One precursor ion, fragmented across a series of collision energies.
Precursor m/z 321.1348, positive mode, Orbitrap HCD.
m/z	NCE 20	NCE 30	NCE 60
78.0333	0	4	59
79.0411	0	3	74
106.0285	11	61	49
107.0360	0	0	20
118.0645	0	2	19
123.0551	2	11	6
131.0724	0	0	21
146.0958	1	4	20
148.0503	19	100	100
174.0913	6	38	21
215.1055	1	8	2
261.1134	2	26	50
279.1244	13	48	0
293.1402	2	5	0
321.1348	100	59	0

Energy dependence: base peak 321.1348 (C18H17N4O2+) at low CE -> 148.0503 (C7H6N3O+) at high CE.
adduct: [M+H]+
fragments: 279.1244 C16H15N4O+; 261.1134 C16H13N4+; 174.0913 C11H12NO+; 148.0503 C7H6N3O+; 146.0958 C10H12N+; 131.0724 C9H9N+; 118.0645 C8H8N+; 79.0411 C5H5N+
formula: C18H16N4O2
smiles: c1(-c2nc(C3CC(=O)N(c4cccc(C)c4)C3)no2)ccncc1
